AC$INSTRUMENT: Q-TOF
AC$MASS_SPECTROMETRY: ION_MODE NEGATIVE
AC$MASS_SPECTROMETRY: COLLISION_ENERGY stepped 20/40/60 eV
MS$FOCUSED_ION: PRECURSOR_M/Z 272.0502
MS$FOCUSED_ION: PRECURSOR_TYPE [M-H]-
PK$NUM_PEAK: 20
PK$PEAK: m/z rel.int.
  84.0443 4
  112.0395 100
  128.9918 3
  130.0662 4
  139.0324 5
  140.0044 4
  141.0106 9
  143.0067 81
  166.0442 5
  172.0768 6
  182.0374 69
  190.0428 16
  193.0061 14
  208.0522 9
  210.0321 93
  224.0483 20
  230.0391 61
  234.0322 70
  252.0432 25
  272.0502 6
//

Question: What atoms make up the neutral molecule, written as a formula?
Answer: C12H13ClFNO3
Question: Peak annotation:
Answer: 252.0432 C12H11ClNO3-; 234.0322 C12H9ClNO2-; 230.0391 C10H10ClFNO2-; 224.0483 C11H11ClNO2-; 210.0321 C10H9ClNO2-; 182.0374 C9H9ClNO-; 143.0067 C7H5ClF-; 112.0395 C5H6NO2-
Question: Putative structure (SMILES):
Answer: C(C)(=O)N(Cc1c(F)cccc1Cl)C(C)C(=O)O
